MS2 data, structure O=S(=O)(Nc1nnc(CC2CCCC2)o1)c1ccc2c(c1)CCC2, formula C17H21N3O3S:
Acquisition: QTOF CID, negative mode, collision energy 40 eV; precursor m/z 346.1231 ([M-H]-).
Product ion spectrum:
HIGH (> 30 %):
181.033 [C9H9O2S-], 221.039
MID (5–30 %):
117.071 [C9H9-]
LOW (≤ 5 %):
63.963 [O2S-], 157.077, 165.091
